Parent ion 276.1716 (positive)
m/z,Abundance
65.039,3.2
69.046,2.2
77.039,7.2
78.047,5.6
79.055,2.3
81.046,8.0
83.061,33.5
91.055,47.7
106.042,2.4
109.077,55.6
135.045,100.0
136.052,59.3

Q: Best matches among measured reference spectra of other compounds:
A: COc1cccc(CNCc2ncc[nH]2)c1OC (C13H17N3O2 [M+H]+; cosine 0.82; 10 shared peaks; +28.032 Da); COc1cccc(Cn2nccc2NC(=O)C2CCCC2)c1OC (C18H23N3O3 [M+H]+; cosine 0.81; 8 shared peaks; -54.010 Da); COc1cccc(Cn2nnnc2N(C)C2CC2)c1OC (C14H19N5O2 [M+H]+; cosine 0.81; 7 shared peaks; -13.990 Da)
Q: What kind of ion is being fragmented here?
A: [M+H]+
Q: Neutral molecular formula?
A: C15H21N3O2
Q: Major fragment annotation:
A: 135.045 C8H7O2+; 109.077 C6H9N2+; 91.055 C7H7+
Q: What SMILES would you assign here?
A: COc1cccc(CNC(C)c2nccn2C)c1OC
Q: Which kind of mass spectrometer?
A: Bruker timsTOF Pro 2
Q: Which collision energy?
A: 60 eV
Q: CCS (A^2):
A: 158.2
